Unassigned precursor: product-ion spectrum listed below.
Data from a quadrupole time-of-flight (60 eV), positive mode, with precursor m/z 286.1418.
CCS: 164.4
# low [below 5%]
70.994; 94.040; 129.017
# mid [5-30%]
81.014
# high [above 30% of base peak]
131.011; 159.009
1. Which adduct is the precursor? [M+H-H2O]+
2. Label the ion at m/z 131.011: C6H2F3+
3. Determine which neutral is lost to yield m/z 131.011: C9H17NO
4. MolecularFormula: C15H20F3NO2
5. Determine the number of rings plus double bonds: 5
6. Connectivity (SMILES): CC(C)CC(CCO)CNC(=O)c1cc(F)c(F)c(F)c1
